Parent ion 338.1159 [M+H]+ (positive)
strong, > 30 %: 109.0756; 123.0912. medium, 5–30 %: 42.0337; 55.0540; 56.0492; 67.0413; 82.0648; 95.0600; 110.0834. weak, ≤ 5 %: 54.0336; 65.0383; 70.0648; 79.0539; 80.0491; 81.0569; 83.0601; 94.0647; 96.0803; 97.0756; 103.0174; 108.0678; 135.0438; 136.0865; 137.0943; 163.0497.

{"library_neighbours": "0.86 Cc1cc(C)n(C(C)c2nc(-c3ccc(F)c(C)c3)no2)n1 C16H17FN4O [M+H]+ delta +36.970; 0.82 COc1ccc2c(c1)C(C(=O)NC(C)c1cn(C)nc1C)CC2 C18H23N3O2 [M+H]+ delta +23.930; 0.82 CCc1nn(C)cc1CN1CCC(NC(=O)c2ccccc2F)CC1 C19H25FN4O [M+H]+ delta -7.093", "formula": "C15H19N3O4S", "smiles": "COC(=O)c1ccc(S(=O)(=O)NCCc2cc(C)n(C)n2)cc1", "instrument": "Orbitrap ID-X", "collision_energy": "60% (normalized)"}
